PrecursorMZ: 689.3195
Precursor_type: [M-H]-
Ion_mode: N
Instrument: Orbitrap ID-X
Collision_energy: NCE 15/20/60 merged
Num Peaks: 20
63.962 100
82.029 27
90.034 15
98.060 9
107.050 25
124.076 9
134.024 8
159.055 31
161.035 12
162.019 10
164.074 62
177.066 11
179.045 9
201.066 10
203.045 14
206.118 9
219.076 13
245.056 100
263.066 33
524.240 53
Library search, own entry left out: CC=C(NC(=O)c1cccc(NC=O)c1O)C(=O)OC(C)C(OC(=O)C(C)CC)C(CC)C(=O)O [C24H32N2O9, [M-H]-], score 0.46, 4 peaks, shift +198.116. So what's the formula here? C34H50N4O9S. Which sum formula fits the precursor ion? C34H49N4O9S-. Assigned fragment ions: 164.074 C6H14NO2S-; 63.962 O2S-. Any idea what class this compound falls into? Phenylpropanoids and polyketides / Macrolide lactams. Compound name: Dalfopristin. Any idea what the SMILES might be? O1C(=O)C2C(S(=O)(=O)CCN(CC)CC)CCN2C(=O)c2coc(n2)CC(=O)CC(O)C=C(C)C=CCNC(=O)C=CC(C)C1C(C)C.
